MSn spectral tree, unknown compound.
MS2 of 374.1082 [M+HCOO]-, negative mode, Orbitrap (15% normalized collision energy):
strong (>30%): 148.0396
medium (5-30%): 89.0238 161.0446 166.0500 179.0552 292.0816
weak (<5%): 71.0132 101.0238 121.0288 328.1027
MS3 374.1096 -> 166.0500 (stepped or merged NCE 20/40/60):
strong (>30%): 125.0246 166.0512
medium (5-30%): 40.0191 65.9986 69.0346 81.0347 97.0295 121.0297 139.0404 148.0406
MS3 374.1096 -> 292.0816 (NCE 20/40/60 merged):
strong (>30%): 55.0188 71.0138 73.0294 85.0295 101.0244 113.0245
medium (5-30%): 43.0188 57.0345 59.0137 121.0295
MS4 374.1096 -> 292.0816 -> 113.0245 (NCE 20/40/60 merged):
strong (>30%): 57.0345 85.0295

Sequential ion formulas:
C15H20NO10- -(C7H12O7)-> C8H8NO3-
C15H20NO10- -(CH6O4)-> C14H14NO6- -(C9H9NO3)-> C5H5O3-
FORMULA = C14H19NO8
SMILES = N#CC=C1C=CC(O)C(O)C1OC1OC(CO)C(O)C(O)C1O
NAME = Lithospermoside
REPORTED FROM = Semiaquilegia adoxoides, Purshia mexicana, among others
